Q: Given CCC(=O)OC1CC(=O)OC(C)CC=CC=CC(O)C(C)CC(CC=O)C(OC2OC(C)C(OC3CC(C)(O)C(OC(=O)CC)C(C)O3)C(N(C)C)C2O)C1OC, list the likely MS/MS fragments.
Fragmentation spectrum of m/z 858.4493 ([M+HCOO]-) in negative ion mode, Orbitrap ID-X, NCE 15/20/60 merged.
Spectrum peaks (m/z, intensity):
73.029 (999), 101.060 (340), 129.055 (460), 172.097 (140), 173.081 (362), 217.107 (168)
